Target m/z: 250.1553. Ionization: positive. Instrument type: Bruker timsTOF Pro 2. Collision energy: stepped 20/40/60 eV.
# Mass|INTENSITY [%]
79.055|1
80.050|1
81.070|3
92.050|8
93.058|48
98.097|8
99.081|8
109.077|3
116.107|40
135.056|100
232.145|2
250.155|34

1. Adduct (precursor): [M+H]+
2. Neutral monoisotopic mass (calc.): 249.1477
3. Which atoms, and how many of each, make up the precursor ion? C13H20N3O2+
4. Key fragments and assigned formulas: 135.056 C7H7N2O+; 116.107 C6H14NO+; 98.097 C6H12N+; 93.058 C6H7N+; 92.050 C6H6N+
5. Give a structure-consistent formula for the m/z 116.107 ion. C6H14NO+
6. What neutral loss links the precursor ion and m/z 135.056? C6H13NO
7. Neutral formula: C13H19N3O2
8. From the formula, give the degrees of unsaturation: 6
9. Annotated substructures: alcohol; urea; pyridine; pyrrolidine
10. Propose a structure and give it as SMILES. CC1(CO)CCCN1C(=O)NCc1cccnc1
